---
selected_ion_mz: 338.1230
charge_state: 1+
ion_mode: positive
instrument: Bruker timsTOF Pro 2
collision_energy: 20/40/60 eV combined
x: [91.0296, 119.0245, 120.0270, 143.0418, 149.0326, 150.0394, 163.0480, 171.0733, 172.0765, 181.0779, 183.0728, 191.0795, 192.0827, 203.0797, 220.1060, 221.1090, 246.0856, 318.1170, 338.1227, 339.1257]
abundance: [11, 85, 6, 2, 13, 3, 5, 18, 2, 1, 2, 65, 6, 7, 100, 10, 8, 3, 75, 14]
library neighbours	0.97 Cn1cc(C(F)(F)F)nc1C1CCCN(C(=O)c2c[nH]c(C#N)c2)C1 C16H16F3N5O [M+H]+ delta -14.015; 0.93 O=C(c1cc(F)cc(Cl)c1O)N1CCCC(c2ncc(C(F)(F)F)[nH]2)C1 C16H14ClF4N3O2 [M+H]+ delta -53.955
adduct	[M+H]+
candidate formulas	C15H14F3N5O (+2.0 ppm), C16H23Cl2F2N (-5.5 ppm), C10H23ClF2N3O3P (+7.0 ppm); 57 CHNOPSFCl formulas within 10 ppm
formula	C15H14F3N5O
fragments	246.0856 C10H11F3N3O+; 220.1060 C9H13F3N3+; 203.0797 C9H10F3N2+; 191.0795 C8H10F3N2+; 171.0733 C8H9F2N2+; 149.0326 C5H4F3N2+; 119.0245 C6H3N2O+; 91.0296 C5H3N2+
groups	amide, nitrile, piperidine, imidazole, trifluoromethyl
smiles	N#Cc1cc(C(=O)N2CCCC(c3ncc(C(F)(F)F)[nH]3)C2)c[nH]1
name	4-{3-[5-(trifluoromethyl)-1H-imidazol-2-yl]piperidine-1-carbonyl}-1H-pyrrole-2-carbonitrile
